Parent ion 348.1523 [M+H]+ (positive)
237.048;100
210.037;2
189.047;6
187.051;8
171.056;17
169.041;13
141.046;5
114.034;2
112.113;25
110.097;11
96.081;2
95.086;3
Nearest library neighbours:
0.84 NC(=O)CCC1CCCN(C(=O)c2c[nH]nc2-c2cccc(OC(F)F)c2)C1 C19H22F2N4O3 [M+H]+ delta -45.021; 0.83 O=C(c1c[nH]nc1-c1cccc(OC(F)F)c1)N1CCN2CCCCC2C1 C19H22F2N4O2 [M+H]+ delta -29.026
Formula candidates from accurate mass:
C13H17N9O3 (-1.2 ppm), C18H19F2N3O2 (+1.4 ppm), C8H26ClN9S2 (+2.6 ppm), C14H28Cl2FNO3 (+5.8 ppm), C11H25NO11 (+6.5 ppm); 62 CHNOPSFCl formulas within 10 ppm
Formula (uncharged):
C18H19F2N3O2
Calculated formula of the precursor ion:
C18H20F2N3O2+
Which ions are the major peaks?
237.048 C11H7F2N2O2+, 112.113 C7H14N+, 110.097 C7H12N+
What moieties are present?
amide; benzene ring; piperidine; pyrazole
Annotated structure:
O=C(c1c[nH]nc1-c1cccc(OC(F)F)c1)N1CCCC2(CC2)C1
Which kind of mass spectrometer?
Bruker timsTOF Pro 2
Which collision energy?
40 eV
CCS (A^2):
176.5
